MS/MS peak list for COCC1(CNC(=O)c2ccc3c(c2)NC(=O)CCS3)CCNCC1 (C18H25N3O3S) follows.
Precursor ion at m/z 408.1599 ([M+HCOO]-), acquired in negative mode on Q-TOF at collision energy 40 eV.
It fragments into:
334.1225   100; 362.1538   51; 178.0333   18; 150.0012   2
Collision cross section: 201.9
